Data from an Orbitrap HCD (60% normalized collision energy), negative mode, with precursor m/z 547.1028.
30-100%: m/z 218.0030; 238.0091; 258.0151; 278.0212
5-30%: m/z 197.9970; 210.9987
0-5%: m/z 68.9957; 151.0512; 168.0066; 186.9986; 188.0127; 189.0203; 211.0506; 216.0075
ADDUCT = [M-H]-
FORMULA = C23H16F8N4O3
NAME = APS6-45
SMILES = c1cnc(C(=O)NC)cc1Oc1ccc(NC(=O)Nc2cc(C(F)(C(F)(F)F)C(F)(F)F)ccc2F)cc1
